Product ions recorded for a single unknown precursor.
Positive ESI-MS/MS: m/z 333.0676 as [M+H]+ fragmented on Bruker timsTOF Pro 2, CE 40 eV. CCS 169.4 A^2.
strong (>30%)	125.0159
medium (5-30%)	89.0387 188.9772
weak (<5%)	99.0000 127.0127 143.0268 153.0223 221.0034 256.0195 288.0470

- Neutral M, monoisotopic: 332.0598
- Formula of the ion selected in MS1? C13H18ClN2O4S+
- Main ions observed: 188.9772 C7H6ClO2S+, 125.0159 C7H6Cl+, 89.0387 C7H5+
- Any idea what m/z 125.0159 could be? C7H6Cl+
- Seeing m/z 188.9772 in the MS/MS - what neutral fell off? C6H12N2O2
- Can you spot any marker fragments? 125.0159 = chlorobenzyl
- Which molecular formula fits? C13H17ClN2O4S
- Compute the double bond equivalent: 6
- Which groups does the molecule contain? amide; methoxy; sulfonamide; benzene ring; pyrrolidine; aryl chloride
- SMILES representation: COC1CC(C(N)=O)N(S(=O)(=O)c2cc(Cl)ccc2C)C1
